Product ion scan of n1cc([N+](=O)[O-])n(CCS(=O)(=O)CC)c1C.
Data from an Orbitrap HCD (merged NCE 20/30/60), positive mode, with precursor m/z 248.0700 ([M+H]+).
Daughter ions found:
mz = 248.0701; intensity = 100.0,
mz = 121.0314; intensity = 99.0,
mz = 128.0451; intensity = 31.7,
mz = 82.0523; intensity = 29.4,
mz = 110.0835; intensity = 13.4,
mz = 202.0771; intensity = 12.6,
mz = 42.0338; intensity = 9.3,
mz = 56.0368; intensity = 4.0,
mz = 47.0489; intensity = 3.3,
mz = 93.0001; intensity = 3.1,
mz = 111.0426; intensity = 3.0,
mz = 43.0178; intensity = 2.9,
mz = 109.0756; intensity = 2.6
